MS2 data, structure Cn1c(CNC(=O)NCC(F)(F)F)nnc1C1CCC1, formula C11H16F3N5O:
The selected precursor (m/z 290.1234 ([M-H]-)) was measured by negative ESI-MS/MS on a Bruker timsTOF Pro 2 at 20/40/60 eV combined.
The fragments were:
strong (>30%): 243.107 [C10H13F2N4O-] 270.118 [C11H14F2N5O-]
medium (5-30%): 78.016 [C2H2F2N-] 108.056 [C5H6N3-] 149.082 191.094 [C9H11N4O-] 191.098 290.124 [C11H15F3N5O-]
weak (<5%): 68.997 [CF3-]
Ion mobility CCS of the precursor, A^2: 167.1
